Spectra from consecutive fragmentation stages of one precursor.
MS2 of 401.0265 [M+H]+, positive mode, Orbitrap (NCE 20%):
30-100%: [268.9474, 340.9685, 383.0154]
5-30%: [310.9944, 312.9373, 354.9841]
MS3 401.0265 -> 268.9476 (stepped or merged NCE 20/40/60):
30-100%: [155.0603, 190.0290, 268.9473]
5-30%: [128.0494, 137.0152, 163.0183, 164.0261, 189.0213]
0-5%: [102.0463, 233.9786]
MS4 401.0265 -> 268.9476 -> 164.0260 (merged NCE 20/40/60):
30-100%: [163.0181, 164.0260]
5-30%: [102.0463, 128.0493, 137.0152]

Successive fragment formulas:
C16H19BrClN2O3+ -(C6H12O3)-> C10H7BrClN2+
FORMULA: C16H18BrClN2O3
SMILES: c1(Cl)ccc(C(O)c2c(C(=O)OCC)nc(Br)n2C(C)C)cc1
